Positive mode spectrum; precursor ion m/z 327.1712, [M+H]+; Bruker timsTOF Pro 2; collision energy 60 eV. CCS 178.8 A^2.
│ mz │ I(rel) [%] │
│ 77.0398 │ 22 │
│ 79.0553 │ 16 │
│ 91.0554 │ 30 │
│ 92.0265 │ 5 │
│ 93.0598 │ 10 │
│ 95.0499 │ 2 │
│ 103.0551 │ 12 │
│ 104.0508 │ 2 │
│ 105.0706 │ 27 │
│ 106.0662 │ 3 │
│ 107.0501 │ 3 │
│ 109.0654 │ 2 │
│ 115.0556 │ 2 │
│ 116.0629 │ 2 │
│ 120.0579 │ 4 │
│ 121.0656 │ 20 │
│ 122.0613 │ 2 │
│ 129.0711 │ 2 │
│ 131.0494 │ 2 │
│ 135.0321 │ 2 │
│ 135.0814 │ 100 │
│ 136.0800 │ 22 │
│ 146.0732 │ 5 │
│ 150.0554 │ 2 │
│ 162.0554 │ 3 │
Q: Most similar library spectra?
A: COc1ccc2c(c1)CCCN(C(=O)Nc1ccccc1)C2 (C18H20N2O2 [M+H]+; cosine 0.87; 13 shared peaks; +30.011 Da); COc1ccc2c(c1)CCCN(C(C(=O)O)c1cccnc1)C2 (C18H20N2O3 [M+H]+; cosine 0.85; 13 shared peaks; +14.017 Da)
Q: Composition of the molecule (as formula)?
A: C19H22N2O3
Q: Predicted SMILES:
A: COc1cccc(NC(=O)N2CCCc3cc(OC)ccc3C2)c1
